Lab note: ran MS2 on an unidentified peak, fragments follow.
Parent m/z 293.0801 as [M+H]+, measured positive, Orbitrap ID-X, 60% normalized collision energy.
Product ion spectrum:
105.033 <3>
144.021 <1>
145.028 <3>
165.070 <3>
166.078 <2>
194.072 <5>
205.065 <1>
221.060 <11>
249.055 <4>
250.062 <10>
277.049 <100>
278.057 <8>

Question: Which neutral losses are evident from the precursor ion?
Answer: CH3 (a methyl radical) to 278.057
Question: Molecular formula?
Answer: C18H12O4
Question: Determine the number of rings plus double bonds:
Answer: 13
Question: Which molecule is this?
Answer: Karanjin
Question: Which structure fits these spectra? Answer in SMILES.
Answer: c1(=O)c(OC)c(-c2ccccc2)oc2c1ccc1occc12
